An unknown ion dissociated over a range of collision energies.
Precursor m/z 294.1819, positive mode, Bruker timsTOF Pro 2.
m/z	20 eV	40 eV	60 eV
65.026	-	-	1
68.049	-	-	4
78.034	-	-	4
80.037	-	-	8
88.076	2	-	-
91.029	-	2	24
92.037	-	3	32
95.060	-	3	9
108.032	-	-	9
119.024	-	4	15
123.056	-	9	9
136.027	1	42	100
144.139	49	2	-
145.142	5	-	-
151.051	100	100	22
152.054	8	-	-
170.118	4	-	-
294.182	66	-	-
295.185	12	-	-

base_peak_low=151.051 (C7H7N2O2+); base_peak_high=136.027 (C6H4N2O2+)
Which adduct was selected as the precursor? [M+H]+. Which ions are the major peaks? 151.051 C7H7N2O2+, 144.139 C8H18NO+, 136.027 C6H4N2O2+, 119.024 C6H3N2O+, 92.037 C5H4N2+, 91.029 C5H3N2+. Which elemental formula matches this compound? C15H23N3O3. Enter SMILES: C(C)(C)C1CN(C(=O)Nc2cccnc2OC)CCCO1.
